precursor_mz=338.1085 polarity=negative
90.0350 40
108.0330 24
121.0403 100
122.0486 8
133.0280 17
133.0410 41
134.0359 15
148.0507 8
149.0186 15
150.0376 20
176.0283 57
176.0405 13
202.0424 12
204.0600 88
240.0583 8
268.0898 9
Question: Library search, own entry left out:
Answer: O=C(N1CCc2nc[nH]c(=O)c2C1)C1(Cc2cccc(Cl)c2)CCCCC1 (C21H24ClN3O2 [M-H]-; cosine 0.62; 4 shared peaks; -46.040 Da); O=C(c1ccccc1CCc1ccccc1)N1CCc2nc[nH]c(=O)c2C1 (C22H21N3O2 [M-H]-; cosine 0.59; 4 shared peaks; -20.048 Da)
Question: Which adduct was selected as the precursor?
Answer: [M-H]-
Question: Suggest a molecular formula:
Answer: C17H17N5OS
Question: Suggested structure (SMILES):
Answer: O=c1[nH]cnc2c1CCN(c1ncnc3sc4c(c13)CCCC4)C2
Question: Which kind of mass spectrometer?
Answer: Bruker timsTOF Pro 2
Question: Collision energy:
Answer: 60 eV
Question: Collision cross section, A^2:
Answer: 183.3
